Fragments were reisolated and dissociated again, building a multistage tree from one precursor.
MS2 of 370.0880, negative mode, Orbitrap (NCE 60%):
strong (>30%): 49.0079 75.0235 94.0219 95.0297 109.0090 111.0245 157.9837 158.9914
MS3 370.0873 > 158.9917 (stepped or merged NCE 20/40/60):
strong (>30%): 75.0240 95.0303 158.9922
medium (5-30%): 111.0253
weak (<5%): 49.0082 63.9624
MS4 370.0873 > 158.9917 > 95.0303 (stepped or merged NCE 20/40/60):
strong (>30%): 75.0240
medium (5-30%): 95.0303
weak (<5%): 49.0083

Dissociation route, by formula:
C15H17FN3O5S- -(C9H13N3O3)-> C6H4FO2S- -(O2S)-> C6H4F-
ADDUCT: [M-H]-
FORMULA: C15H18FN3O5S
SMILES: COCCn1nc(C)c(NS(=O)(=O)c2ccc(C(=O)O)c(F)c2)c1C
